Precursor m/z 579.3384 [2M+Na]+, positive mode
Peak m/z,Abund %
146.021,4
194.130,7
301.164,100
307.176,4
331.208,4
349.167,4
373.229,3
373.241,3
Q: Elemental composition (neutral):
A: C14H22N4O2
Q: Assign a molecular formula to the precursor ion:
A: C28H44N8NaO4+
Q: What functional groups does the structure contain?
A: amide, alcohol
Q: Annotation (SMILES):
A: O=C(NCC1CCCCC1O)C1CCc2[nH]nnc2C1
Q: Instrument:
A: Bruker timsTOF Pro 2
Q: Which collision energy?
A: 40 eV
Q: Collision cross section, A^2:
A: 231.3
